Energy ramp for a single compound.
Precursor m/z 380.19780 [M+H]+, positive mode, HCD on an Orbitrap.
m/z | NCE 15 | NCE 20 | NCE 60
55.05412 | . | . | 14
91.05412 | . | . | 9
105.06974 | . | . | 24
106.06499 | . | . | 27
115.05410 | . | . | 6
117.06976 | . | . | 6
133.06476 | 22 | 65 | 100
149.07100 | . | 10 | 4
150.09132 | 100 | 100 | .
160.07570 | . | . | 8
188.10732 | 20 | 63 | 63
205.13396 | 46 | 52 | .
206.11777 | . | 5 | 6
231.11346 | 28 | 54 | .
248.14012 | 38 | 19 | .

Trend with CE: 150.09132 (C9H12NO+) dominant early, 133.06476 (C9H9O+) dominant late.
Proposed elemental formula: C22H25N3O3
Compound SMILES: O=C(NCc1cccc(NC(=O)C2CCC2)c1)NC1c2ccccc2CC1O
